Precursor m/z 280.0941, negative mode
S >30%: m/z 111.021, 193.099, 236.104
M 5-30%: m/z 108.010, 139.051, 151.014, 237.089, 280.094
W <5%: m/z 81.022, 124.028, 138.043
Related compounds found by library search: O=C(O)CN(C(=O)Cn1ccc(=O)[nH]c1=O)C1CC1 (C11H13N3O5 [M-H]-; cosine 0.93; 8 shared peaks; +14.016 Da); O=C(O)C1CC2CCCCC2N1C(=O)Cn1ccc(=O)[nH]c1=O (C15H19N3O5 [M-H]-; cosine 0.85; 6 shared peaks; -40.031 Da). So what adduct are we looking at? [M-H]-. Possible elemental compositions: C12H15N3O5 (+0.7 ppm), C15H20ClNS (+3.1 ppm), C15H14F3NO (-4.9 ppm), C7H15F4N3O4 (+5.4 ppm), C11H18F2NO3P (+7.6 ppm); 26 CHNOPSFCl formulas within 10 ppm. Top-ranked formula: C12H15N3O5. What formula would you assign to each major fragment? 236.104 C11H14N3O3-, 151.014 C6H3N2O3-, 124.028 C5H4N2O2-, 111.021 C4H3N2O2-, 108.010 C5H2NO2-, 81.022 C4H3NO-. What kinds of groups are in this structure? carboxylic acid; amide; pyrimidine. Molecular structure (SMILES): O=C(O)CN(CC1CC1)C(=O)Cn1ccc(=O)[nH]c1=O. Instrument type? Bruker timsTOF Pro 2. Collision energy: stepped 20/40/60 eV. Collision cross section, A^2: 163.9.
